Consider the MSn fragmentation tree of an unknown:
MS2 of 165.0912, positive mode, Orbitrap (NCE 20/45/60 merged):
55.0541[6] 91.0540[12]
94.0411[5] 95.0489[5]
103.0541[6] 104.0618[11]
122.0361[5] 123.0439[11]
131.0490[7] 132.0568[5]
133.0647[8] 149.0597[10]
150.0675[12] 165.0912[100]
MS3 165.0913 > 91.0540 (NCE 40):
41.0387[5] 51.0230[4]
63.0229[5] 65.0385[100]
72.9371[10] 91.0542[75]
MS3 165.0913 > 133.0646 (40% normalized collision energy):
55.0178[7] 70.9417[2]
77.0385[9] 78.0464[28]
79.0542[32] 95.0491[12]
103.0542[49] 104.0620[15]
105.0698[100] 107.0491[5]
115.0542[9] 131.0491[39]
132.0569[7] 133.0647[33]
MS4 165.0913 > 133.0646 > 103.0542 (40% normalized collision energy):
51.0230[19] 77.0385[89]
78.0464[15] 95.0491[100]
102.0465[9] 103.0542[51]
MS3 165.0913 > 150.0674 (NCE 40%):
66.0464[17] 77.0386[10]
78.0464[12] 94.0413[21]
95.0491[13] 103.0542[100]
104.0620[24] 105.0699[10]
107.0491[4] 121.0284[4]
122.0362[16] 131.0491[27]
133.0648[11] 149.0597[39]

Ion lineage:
C10H13O2+ -(C3H6O2)-> C7H7+
C10H13O2+ -(CH4O)-> C9H9O+ -(CH2O)-> C8H7+
C10H13O2+ -(CH3)-> C9H10O2+
{"adduct": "[M+H]+", "formula": "C10H12O2", "smiles": "c1cc(C(C)C)cc(=O)c(O)c1", "name": "hinokitiol"}
